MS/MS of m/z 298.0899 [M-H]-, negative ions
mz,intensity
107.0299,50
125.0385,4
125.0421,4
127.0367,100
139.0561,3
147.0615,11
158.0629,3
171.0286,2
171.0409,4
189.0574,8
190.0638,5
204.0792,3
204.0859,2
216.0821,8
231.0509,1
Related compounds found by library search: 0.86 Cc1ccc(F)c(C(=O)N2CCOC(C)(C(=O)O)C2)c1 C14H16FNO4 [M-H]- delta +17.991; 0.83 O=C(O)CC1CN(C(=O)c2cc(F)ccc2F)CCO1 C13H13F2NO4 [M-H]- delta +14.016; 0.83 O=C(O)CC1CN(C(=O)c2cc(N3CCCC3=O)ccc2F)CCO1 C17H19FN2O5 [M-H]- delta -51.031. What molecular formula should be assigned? C14H15F2NO4. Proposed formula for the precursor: C14H14F2NO4-. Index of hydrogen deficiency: 7. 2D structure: Cc1cc(F)c(C(=O)N2CCOC(CC(=O)O)C2)cc1F. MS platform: Bruker timsTOF Pro 2. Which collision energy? 40 eV. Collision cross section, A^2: 171.8.
